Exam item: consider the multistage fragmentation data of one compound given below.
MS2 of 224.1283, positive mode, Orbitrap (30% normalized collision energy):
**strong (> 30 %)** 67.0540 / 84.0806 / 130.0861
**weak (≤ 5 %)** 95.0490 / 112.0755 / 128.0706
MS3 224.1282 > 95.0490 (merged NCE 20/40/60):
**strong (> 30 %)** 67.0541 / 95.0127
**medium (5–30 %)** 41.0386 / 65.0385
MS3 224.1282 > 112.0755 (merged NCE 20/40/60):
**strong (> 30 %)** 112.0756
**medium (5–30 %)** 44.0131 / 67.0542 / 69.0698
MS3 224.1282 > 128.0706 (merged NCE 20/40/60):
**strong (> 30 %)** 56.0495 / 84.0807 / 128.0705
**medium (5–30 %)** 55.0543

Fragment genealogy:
C12H18NO3+ -(C6H11NO2)-> C6H7O+
C12H18NO3+ -(C6H8O2)-> C6H10NO+
C12H18NO3+ -(C6H8O)-> C6H10NO2+
1. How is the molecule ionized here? [M+H]+
2. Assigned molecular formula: C12H17NO3
3. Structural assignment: O=C(O)C1CCCCN1C(=O)C1CC=CC1
